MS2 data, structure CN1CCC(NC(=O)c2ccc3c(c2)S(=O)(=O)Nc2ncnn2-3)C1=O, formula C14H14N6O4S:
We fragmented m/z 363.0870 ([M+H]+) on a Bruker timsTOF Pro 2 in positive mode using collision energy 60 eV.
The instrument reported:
130.040 100
249.009 16
110.006 15
157.051 12
138.001 9
103.029 8
82.995 7
94.996 6
102.034 6
92.026 5
165.995 4
76.018 3
CCS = 187.8
